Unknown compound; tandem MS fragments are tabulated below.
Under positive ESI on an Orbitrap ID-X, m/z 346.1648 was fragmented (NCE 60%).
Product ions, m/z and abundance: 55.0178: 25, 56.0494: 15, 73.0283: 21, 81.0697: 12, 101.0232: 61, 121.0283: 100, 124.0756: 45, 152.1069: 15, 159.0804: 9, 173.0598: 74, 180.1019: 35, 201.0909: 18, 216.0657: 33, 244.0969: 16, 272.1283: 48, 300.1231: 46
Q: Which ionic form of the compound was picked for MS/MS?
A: [M+H]+
Q: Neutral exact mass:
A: 345.1576
Q: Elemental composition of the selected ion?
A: C19H24NO5+
Q: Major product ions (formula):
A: 173.0598 C11H9O2+, 121.0283 C7H5O2+, 101.0232 C4H5O3+
Q: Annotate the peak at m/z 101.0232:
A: C4H5O3+
Q: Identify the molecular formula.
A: C19H23NO5
Q: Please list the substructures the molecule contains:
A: ester, amide, ketone, benzene ring, piperidine
Q: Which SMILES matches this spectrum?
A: C(=O)(CCC(=O)OCC)N1CCC2(CC1)CC(=O)c1ccccc1O2
